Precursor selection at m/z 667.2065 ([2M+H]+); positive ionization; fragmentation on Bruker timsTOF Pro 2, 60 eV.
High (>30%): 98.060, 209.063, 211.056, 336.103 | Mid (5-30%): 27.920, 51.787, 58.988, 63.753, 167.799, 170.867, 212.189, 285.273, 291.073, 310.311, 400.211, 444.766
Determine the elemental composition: C15H16ClN5O2
Give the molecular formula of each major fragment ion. 98.060 C5H8NO+
Substructure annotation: amide; lactam; benzene ring; aryl chloride
What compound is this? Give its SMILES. CN1C(=O)CCC1C(=O)Nc1nc(-c2ccccc2Cl)nn1C
